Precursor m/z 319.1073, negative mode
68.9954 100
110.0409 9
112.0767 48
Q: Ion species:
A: [M-H]-
Q: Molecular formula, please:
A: C14H16F4N2O2
Q: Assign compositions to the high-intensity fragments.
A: 112.0767 C6H10NO-, 110.0409 C6H5FN-, 68.9954 CF3-
Q: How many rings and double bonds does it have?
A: 6
Q: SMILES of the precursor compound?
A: O=C(Nc1cccc(F)c1)N1CCC(C(O)C(F)(F)F)CC1
Q: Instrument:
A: Orbitrap ID-X
Q: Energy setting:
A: NCE 60%
